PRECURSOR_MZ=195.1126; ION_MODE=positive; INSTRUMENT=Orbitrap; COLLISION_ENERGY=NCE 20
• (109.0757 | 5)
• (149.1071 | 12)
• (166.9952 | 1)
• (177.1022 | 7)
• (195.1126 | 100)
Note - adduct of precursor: [M+H]+. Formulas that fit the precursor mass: C10H14N2O2 (-1.1 ppm), C5H15ClN6 (+3.4 ppm). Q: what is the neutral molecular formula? C10H14N2O2. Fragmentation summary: 177.1022 C10H13N2O+, 149.1071 C9H13N2+, 109.0757 C6H9N2+. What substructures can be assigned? carboxylic acid, pyrazole. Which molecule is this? 3-cyclohexyl-1H-pyrazole-5-carboxylic acid. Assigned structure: O=C(O)c1cc(C2CCCCC2)[nH]n1.
